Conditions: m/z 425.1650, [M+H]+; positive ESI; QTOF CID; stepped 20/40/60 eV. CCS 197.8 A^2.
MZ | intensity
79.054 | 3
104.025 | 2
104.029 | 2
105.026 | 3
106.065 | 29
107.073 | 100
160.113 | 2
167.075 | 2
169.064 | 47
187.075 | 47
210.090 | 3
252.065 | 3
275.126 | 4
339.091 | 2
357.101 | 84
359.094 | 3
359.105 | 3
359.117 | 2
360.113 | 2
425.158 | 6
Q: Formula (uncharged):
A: C22H24N4O3S
Q: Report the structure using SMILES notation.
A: CC(C1CC1)n1nccc1NC(=O)c1cccc(S(=O)(=O)N(C)c2ccccc2)c1
Q: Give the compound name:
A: N-[1-(1-cyclopropylethyl)-1H-pyrazol-5-yl]-3-[methyl(phenyl)sulfamoyl]benzamide
